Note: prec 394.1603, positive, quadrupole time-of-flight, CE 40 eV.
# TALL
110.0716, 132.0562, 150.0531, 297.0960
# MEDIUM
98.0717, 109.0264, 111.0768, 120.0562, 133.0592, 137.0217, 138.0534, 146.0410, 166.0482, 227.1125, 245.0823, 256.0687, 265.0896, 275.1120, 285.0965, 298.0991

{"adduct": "[M+H]+", "neutral_mass": "393.1525", "precursor_ion": "C17H19F3N7O+", "fragments": "297.0960 C13H12F3N4O+; 285.0965 C12H12F3N4O+; 265.0896 C12H11F2N4O+; 256.0687 C11H9F3N3O+; 110.0716 C5H8N3+; 109.0264 C4H4F3+; 98.0717 C4H8N3+", "formula": "C17H18F3N7O", "rdbe": "11", "groups": "tertiary amine, pyridine, pyrrolidine, trifluoromethyl", "smiles": "n1[nH]c(CC)nc1CN1CCC(c2nc(-c3ccncc3)no2)(C(F)(F)F)C1"}
